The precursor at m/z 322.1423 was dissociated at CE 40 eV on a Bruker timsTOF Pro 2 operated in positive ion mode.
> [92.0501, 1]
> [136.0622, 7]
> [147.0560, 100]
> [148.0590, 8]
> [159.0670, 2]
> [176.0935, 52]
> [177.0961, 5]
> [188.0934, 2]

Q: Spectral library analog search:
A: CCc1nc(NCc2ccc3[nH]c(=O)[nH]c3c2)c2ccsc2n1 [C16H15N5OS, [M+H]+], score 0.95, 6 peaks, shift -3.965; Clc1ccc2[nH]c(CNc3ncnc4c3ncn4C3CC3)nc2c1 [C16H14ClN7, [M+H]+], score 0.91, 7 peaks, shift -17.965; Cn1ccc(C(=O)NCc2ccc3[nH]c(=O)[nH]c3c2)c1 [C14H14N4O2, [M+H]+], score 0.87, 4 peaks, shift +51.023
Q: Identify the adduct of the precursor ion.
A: [M+H]+
Q: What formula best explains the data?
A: C16H15N7O
Q: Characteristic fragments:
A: 136.0622 = protonated adenine
Q: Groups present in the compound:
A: benzene ring; imidazole; pyrimidine
Q: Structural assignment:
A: O=c1[nH]c2ccc(CNc3ncnc4c3ncn4C3CC3)cc2[nH]1
